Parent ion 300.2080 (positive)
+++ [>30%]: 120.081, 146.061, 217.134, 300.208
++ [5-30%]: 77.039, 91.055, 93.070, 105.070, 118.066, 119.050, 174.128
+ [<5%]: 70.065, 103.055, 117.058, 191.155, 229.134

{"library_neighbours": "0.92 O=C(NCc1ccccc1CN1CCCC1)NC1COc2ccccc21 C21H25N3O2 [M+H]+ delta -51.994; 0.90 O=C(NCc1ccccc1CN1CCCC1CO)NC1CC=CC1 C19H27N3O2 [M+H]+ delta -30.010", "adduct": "[M+H]+", "candidate_formulas": "C8H26FN9S (-2.9 ppm), C18H25N3O (+3.2 ppm), C8H23F2N9O (+4.5 ppm), C13H25F4N3 (+7.6 ppm), C11H22FN9 (+8.4 ppm); 11 CHNOPSFCl formulas within 10 ppm", "formula": "C18H25N3O", "fragments": "217.134 C13H17N2O+; 146.061 C9H8NO+; 120.081 C8H10N+; 105.070 C8H9+; 93.070 C7H9+", "smiles": "O=C(NCc1ccccc1CN1CCCC1)NC1CC=CC1", "name": "3-(cyclopent-3-en-1-yl)-1-({2-[(pyrrolidin-1-yl)methyl]phenyl}methyl)urea", "instrument": "Bruker timsTOF Pro 2", "collision_energy": "stepped 20/40/60 eV", "ccs": "172.5"}
